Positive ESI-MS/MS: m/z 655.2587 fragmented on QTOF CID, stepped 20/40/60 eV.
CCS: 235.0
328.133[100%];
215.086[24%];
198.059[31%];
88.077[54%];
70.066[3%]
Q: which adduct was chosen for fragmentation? [2M+H]+
What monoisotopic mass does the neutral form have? 327.1253
Molecular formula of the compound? C14H21N3O4S
Compound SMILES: O=S(C)(=O)N(C)c1cccc(CNC(=O)NC2CC(O)C2)c1
Identity: 1-{[3-(N-methylmethanesulfonamido)phenyl]methyl}-3-[(1s,3s)-3-hydroxycyclobutyl]urea
